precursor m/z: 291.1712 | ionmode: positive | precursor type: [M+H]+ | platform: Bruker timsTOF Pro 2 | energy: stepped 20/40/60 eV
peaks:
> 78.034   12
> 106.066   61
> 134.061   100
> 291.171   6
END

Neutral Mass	290.1630
Candidate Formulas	C9H22N8OS (+0.7 ppm), C13H23FN2O4 (-0.9 ppm), C16H22N2O3 (+3.0 ppm), C15H27ClO3 (-3.3 ppm), C14H24F2N2S (+3.8 ppm); 15 CHNOPSFCl formulas within 10 ppm
Formula	C16H22N2O3
Fragments	134.061 C8H8NO+; 106.066 C7H8N+; 78.034 C5H4N+
Smiles	O=C(OC)C1(NC(=O)CCc2ccccn2)CCCCC1
